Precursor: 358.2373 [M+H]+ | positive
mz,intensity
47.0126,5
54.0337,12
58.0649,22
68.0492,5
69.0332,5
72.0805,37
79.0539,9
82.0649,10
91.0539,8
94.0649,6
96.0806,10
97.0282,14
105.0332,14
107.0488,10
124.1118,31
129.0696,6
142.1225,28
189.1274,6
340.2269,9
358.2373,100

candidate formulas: C12H29F2N7O3 (+0.1 ppm), C20H33F2NS (-0.4 ppm), C22H31NO3 (-1.0 ppm), C15H28FN7O2 (+3.3 ppm); 12 CHNOPSFCl formulas within 5 ppm
formula: C22H31NO3
class: Benzenoids > Benzene and substituted derivatives
smiles: CCN(CC)CC#CCOC(=O)C(O)(c1ccccc1)C1CCCCC1
name: oxybutynin
instrument: Orbitrap ID-X
collision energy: NCE 20/30/60 merged
